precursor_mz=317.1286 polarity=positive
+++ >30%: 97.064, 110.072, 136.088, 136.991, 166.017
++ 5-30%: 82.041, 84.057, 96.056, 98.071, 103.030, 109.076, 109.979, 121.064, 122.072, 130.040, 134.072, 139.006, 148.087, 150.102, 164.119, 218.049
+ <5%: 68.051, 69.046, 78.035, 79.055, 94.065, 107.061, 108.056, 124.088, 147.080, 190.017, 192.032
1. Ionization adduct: [M+H]+
2. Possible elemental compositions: C13H26Cl2O4 (+1.6 ppm), C15H17ClN6 (+3.2 ppm), C14H18F2N2O4 (-6.8 ppm), C12H21ClN6S (-7.5 ppm), C12H17FN4O5 (+9.6 ppm); 51 CHNOPSFCl formulas within 10 ppm
3. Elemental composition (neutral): C15H17ClN6
4. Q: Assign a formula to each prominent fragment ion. 166.017 C7H5ClN3+; 148.087 C8H10N3+; 136.991 C6H2ClN2+; 136.088 C7H10N3+; 134.072 C7H8N3+; 110.072 C5H8N3+; 98.071 C4H8N3+; 97.064 C4H7N3+
5. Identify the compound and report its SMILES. Cn1cnnc1CC1CCN(c2ncc(C#N)cc2Cl)CC1
6. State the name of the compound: 5-chloro-6-{4-[(4-methyl-4H-1,2,4-triazol-3-yl)methyl]piperidin-1-yl}pyridine-3-carbonitrile
7. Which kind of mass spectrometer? Bruker timsTOF Pro 2
8. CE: 60 eV
9. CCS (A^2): 174.0
